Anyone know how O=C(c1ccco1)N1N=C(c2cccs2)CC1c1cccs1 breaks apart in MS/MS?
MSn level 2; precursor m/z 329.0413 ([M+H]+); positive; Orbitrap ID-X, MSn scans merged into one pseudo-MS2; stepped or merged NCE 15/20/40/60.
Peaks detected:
high, > 30 %:
95.013 245.038
mid, 5–30 %:
109.011 329.041
low, ≤ 5 %:
134.006
